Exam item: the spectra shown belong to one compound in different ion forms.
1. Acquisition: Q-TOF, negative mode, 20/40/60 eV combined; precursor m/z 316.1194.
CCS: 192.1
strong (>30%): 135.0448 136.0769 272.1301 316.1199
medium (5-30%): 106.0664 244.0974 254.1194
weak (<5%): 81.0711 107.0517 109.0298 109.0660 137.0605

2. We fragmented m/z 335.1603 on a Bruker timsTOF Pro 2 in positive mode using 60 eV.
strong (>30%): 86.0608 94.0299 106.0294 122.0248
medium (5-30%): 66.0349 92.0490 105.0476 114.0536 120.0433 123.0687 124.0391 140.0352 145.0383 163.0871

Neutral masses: 317.1267 from 316.1194 as [M-H]-, 317.1265 from 335.1603 as [M+NH4]+.
FORMULA	C17H19NO5
FRAGMENTS	from the [M+NH4]+ precursor, 124.0391 C6H6NO2+; 122.0248 C6H4NO2+; 120.0433 C7H6NO+; 106.0294 C6H4NO+; 94.0299 C5H4NO+
SMILES	CCc1oc(C(=O)Nc2cc(COC)cc(C(=O)O)c2)cc1C
